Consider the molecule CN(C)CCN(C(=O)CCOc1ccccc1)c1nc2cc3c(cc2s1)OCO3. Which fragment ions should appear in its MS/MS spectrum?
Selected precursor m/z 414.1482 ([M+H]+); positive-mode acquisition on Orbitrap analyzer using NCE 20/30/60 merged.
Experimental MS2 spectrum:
	55.018 -- 5 C3H3O+
	72.081 -- 44 C4H10N+
	221.038 -- 100 C10H9N2O2S+
	266.096 -- 46 C12H16N3O2S+
	275.049 -- 48
	320.106 -- 4 C15H18N3O3S+
	369.090 -- 23 C19H17N2O4S+
	414.148 -- 51 C21H24N3O4S+
